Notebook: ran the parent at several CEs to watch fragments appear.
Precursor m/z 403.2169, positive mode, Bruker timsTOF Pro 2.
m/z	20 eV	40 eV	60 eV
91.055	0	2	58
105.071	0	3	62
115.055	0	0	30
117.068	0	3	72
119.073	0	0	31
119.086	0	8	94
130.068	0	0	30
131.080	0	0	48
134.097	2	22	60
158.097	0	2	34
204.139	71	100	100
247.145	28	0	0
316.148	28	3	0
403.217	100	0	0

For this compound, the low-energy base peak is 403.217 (C21H31N4O2S+) and the high-energy base peak is 204.139 (C13H18NO+).
Adduct	[M+H]+
Fragments	316.148 C17H22N3OS+; 247.145 C14H19N2O2+; 204.139 C13H18NO+; 158.097 C11H12N+; 134.097 C9H12N+; 119.086 C9H11+; 119.073 C8H9N+; 117.068 C9H9+
Formula	C21H30N4O2S
Smiles	Cc1ccc(C(CN2CCOCC2)NC(=O)NCCc2sc(C)nc2C)cc1
